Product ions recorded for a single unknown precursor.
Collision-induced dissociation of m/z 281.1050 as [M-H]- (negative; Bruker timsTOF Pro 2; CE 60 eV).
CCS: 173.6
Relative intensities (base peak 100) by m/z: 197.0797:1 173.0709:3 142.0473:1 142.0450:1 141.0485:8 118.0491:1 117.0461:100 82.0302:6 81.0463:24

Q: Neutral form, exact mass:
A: 282.1117
Q: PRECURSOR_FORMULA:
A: C15H13N4O2-
Q: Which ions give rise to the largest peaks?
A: 82.0302 C4H4NO-, 81.0463 C4H5N2-
Q: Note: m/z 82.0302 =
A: C4H4NO-
Q: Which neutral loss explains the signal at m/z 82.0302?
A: C11H9N3O
Q: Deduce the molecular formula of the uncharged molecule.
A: C15H14N4O2
Q: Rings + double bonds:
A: 11
Q: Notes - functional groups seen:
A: amide; benzene ring; pyrazole
Q: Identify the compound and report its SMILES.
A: Cc1cc(C(=O)Nc2cccc(-c3ncc(C)o3)c2)[nH]n1
